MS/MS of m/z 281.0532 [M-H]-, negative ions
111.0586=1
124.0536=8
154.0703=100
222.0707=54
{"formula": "C11H14N4OS2", "fragments": "154.0703 C8H12NS-", "name": "1-methyl-1-[1-(5-methylthiophen-2-yl)ethyl]-3-(1,3,4-thiadiazol-2-yl)urea", "smiles": "Cc1ccc(C(C)N(C)C(=O)Nc2nncs2)s1", "instrument": "Bruker timsTOF Pro 2", "collision_energy": "40 eV", "ccs": "249.1"}
